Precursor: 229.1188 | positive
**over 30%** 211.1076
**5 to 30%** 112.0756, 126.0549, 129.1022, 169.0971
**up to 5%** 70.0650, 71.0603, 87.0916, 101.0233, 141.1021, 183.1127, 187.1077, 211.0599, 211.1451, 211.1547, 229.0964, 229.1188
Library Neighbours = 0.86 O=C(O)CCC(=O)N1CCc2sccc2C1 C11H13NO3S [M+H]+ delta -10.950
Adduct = [M+H]+
Neutral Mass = 228.1110
Formula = C10H16N2O4
Groups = carboxylic acid, amide, piperazine
Smiles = CC(=O)N1CCN(C(=O)CCC(=O)O)CC1
Name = 4-(4-acetylpiperazin-1-yl)-4-oxobutanoic acid
Instrument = Orbitrap ID-X
Collision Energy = NCE 20
